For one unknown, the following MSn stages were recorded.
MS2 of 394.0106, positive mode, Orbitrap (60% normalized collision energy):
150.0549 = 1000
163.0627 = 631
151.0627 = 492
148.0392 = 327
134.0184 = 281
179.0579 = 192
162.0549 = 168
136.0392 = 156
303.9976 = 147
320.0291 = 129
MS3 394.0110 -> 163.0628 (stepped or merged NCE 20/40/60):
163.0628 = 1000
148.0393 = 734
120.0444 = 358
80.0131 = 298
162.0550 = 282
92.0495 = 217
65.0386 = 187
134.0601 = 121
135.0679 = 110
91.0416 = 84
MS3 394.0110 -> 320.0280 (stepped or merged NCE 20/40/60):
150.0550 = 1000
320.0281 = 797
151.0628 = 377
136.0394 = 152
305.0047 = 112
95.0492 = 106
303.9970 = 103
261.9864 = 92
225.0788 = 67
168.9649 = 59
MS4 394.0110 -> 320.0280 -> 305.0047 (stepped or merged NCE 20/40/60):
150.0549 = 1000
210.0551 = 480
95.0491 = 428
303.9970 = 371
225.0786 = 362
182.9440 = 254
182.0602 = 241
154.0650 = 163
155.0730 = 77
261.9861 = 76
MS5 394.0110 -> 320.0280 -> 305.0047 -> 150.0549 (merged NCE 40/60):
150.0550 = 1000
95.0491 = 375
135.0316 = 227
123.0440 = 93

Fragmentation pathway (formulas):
C17H17BrNO3S+ -(C8H8BrOS)-> C9H9NO2+
C17H17BrNO3S+ -(C2H2OS)-> C15H15BrNO2+ -(CH3)-> C14H12BrNO2+ -(C6H4Br)-> C8H8NO2+
ADDUCT: [M+H]+
FORMULA: C17H16BrNO3S
SMILES: COc1ccc(N2C(=O)CSC2c2cccc(Br)c2)c(OC)c1
